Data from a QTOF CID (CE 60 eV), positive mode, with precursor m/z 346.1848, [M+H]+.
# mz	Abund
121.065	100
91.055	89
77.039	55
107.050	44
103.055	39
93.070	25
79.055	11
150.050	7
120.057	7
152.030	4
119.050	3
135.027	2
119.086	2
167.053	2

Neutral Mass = 345.1763
Precursor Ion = C20H28NO2S+
Fragments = 150.050 C9H10S+, 121.065 C8H9O+, 107.050 C7H7O+, 103.055 C8H7+, 93.070 C7H9+, 91.055 C7H7+, 79.055 C6H7+, 77.039 C6H5+
Diagnostic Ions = 91.055 = benzyl/tropylium, 77.039 = phenyl
Formula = C20H27NO2S
Rdbe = 8
Groups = secondary amine; benzene ring
Smiles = CC(C)COc1cccc(CNC(C)c2ccc(S(C)=O)cc2)c1
